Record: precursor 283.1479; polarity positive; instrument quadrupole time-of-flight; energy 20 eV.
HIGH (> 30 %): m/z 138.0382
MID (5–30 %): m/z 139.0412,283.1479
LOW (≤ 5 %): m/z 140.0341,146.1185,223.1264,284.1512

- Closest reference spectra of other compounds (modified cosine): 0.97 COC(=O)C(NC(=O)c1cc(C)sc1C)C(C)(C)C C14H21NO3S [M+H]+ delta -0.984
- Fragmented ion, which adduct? [M+H]+
- What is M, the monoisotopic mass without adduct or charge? 282.1402
- Possible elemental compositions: C12H16F2N6 (+0.6 ppm), C14H22N2O2S (+1.5 ppm), C19H19FO (-4.9 ppm), C15H23O3P (+7.6 ppm); 22 CHNOPSFCl formulas within 10 ppm
- What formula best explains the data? C14H22N2O2S
- Write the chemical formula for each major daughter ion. 223.1264 C12H19N2S+; 138.0382 C7H8NS+
- Present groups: ester, methoxy, secondary amine, thiazole
- Please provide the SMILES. N(Cc1nc2c(s1)CCC2)C(C(=O)OC)C(C)(C)C
